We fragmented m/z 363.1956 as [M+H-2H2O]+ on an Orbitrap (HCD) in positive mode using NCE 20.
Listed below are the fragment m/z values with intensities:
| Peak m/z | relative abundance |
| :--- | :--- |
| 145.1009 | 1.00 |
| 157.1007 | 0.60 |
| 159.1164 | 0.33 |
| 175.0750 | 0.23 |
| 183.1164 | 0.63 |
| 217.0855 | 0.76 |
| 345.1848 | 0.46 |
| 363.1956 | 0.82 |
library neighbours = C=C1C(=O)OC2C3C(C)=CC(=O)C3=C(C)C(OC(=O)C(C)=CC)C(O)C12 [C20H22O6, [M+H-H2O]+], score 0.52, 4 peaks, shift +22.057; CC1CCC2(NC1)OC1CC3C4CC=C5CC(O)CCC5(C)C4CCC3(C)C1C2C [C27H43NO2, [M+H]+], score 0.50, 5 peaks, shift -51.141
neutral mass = 398.2093
formula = C24H30O5
class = Fatty alcohols
name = beraprost
smiles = CC#CCC(C)C(O)C=CC1C(O)CC2Oc3c(CCCC(=O)O)cccc3C21
